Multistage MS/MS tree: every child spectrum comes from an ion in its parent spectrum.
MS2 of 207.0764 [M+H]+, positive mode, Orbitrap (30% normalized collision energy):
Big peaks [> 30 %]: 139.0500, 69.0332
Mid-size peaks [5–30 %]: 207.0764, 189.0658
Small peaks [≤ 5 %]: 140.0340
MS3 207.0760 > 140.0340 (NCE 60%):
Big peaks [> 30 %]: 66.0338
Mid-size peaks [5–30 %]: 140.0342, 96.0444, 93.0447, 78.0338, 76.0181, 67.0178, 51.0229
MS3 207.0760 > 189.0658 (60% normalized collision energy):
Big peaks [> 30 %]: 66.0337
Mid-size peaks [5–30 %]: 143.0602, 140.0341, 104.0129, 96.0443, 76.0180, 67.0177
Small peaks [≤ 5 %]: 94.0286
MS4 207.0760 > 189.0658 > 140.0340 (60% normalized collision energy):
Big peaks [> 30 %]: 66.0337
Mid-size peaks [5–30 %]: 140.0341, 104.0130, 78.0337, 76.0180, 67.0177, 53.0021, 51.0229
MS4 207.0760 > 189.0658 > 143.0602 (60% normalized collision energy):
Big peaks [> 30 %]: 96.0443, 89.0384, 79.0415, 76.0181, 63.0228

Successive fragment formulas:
C10H11N2O3+ -(H2O)-> C10H9N2O2+ -(CH2O2)-> C9H7N2+
What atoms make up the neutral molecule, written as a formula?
C10H10N2O3
Give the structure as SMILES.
O=C(O)c1ccnc(NC(=O)C2CC2)c1
